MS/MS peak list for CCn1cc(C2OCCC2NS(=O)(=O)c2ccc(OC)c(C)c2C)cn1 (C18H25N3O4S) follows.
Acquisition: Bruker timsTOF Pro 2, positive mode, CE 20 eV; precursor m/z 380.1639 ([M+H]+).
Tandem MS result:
strong (>30%): 164.1190 [C9H14N3+] 181.1214 183.0481 [C9H11O2S+] 199.0429 [C9H11O3S+] 284.0961 [C13H18NO4S+] 380.1651 [C18H26N3O4S+]
medium (5-30%): 135.0808 [C9H11O+] 165.1089 180.1140 [C9H14N3O+] 362.1540 [C18H24N3O3S+]
weak (<5%): 97.0765 [C5H9N2+] 107.0862 [C8H11+] 150.1032 [C8H12N3+] 151.0758 254.0848 [C12H16NO3S+] 350.1553 [C17H24N3O3S+]
Ion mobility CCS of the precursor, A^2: 192.4
